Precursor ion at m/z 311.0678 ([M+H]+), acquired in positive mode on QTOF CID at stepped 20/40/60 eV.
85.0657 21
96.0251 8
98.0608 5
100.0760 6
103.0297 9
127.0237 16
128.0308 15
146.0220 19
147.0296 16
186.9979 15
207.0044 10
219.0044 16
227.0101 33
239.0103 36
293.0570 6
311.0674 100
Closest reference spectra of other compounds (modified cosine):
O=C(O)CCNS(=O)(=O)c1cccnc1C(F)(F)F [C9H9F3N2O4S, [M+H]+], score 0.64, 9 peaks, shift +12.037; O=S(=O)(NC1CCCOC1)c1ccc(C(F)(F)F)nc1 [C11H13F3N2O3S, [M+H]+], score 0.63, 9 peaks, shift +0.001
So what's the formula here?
C11H13F3N2O3S
Enter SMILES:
O=S(=O)(NCC1CCCO1)c1cccnc1C(F)(F)F
